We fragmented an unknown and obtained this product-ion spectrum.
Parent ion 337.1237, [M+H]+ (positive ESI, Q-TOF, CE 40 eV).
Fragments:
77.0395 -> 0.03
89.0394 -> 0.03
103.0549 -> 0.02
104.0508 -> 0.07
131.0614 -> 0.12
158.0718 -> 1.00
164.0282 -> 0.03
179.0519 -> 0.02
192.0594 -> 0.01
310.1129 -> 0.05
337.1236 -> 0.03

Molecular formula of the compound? C17H16N6S. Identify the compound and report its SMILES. CCc1cc2c(NCc3cccc(-n4cncn4)c3)ncnc2s1.
